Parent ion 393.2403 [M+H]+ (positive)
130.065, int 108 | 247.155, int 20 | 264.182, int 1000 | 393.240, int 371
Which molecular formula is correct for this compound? C22H28N6O. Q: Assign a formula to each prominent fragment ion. 264.182 C13H22N5O+; 130.065 C9H8N+. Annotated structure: c1cc(CNC2CCCN(c3cc(N4CCOCC4)ncn3)C2)c2[nH]ccc2c1. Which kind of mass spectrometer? Bruker timsTOF Pro 2. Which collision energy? 20 eV. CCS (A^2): 194.0.
